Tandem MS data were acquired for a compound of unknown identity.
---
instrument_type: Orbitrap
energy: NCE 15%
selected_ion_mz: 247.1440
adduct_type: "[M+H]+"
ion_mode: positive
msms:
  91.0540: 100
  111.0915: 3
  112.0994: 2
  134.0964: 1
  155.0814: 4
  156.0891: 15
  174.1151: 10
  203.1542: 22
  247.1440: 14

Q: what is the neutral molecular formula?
C14H18N2O2
Resolved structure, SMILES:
O=C(OCc1ccccc1)N1CCNCC12CC2
